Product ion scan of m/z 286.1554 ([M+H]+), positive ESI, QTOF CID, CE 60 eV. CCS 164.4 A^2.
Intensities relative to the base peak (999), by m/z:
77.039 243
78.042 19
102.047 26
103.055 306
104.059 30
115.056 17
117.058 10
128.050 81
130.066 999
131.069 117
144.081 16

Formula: C16H19N3O2
Smiles: NC(=O)C1CCCN(C(=O)Cn2ccc3ccccc32)C1
Name: 1-[2-(1H-indol-1-yl)acetyl]piperidine-3-carboxamide
